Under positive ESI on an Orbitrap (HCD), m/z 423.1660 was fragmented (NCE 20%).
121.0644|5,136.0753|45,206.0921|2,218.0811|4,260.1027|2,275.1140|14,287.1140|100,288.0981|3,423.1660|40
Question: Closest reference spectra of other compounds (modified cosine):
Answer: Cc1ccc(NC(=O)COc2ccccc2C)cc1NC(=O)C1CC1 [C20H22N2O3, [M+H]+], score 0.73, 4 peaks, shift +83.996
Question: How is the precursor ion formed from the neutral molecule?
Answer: [M+H]+
Question: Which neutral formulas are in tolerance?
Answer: C16H29F3O7S (+0.3 ppm), C22H22N4O5 (-0.7 ppm), C13H27ClF3N6O2P (+3.2 ppm), C15H19F5N8O (-3.5 ppm); 89 CHNOPSFCl formulas within 5 ppm
Question: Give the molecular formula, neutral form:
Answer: C22H22N4O5
Question: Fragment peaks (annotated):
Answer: 287.1140 C14H15N4O3+; 275.1140 C13H15N4O3+; 136.0753 C8H10NO+
Question: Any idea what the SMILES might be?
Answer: C1C(=O)N(c2ccc(OC)cc2)CC1c1nnc(NC(=O)COc2ccc(C)cc2)o1
Question: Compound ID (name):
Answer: N-{5-[1-(4-methoxyphenyl)-5-oxopyrrolidin-3-yl]-1,3,4-oxadiazol-2-yl}-2-(4-methylphenoxy)acetamide
